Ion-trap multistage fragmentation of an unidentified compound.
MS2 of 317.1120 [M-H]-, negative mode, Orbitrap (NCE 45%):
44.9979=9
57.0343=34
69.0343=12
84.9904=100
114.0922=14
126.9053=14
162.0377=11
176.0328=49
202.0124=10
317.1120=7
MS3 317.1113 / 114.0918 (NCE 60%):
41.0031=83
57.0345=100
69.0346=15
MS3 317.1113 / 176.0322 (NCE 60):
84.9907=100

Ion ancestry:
C14H16F3N2O3-, minus C8H4F3NO2 gives C6H12NO-
Q: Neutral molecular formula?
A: C14H17F3N2O3
Q: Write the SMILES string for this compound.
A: O(c1ccc(NC(=O)N2CCC(C)(O)CC2)cc1)C(F)(F)F
